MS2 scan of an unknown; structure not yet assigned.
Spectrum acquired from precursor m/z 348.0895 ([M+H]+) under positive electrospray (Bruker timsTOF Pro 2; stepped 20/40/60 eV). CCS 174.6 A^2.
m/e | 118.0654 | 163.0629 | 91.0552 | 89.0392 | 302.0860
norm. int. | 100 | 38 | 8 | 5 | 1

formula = C17H17NO5S
smiles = COCc1ccc(S(=O)(=O)N2c3ccccc3CC2C(=O)O)cc1
